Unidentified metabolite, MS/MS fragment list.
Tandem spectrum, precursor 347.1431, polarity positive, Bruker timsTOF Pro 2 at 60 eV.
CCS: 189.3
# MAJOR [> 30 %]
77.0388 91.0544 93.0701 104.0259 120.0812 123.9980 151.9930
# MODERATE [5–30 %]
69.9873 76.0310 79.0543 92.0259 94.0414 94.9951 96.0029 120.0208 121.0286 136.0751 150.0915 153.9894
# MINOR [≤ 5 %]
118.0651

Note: [M+H]+ assumed; M = 347.1431 - 1.0073 = 346.1358 Da.
Formula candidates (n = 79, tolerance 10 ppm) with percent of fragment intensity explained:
C15H23FN2O4S -1.3 ppm, 98%
C18H22N2O3S +2.1 ppm, 98%
C13H23ClN6OS +4.5 ppm, 94%
C12H23N6O2PS +5.0 ppm, 99%
Fragment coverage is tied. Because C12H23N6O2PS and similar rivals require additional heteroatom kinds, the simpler C18H22N2O3S is chosen (+2.1 ppm; RDBE 9).
Observed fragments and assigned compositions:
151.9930 C7H4O2S+, loss of C11H19N2O
150.0915 C9H12NO+, loss of C9H11NO2S
123.9980 C6H4OS+, loss of C12H19N2O2
120.0812 C8H10N+, loss of C10H13NO3S
104.0259 C7H4O+, loss of C11H19N2O2S
96.0029 C5H4S+, loss of C13H19N2O3
91.0544 C7H7+, loss of C11H16N2O3S
77.0388 C6H5+, loss of C12H18N2O3S; phenyl
76.0310 C6H4+, loss of C12H19N2O3S
Compound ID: 4-methanesulfinyl-N-[(4-methoxy-3,5-dimethylpyridin-2-yl)methyl]-N-methylbenzamide; molecular formula C18H22N2O3S; SMILES c1cc(S(C)=O)ccc1C(=O)N(C)Cc1ncc(C)c(OC)c1C
